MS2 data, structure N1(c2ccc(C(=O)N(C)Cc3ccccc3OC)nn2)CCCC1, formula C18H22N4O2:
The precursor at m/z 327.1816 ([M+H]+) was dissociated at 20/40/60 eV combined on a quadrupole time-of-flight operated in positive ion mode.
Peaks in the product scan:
       MZ Rel. Int.
-------------------
  91.0545        88
  93.0703         8
 121.0651       100
 205.1085         2
 327.1820        12
